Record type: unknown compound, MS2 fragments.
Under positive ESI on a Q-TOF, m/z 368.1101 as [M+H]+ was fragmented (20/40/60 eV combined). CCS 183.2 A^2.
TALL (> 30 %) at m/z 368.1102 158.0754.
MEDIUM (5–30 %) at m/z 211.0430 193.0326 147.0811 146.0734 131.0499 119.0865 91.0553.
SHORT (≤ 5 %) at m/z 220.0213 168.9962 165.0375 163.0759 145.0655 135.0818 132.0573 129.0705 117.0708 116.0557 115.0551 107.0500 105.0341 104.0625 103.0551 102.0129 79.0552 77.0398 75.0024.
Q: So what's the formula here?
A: C16H21N3O3S2
Q: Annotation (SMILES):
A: CC1(C)Cc2cccc(S(=O)(=O)Nc3nnc(C(C)(C)C)s3)c2O1
